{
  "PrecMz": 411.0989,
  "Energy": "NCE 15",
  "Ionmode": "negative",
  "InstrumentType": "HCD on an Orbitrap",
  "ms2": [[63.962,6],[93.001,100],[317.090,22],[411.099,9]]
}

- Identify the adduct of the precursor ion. [M-H]-
- Top-ranked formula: C19H19F3N2O3S
- Peak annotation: 317.090 C17H12F3N2O-, 93.001 C2H5O2S-, 63.962 O2S-
- Candidate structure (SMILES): N(C(=O)c1ccccc1C(F)(F)F)c1ccc2c(c1)CCCN2S(=O)(=O)CC
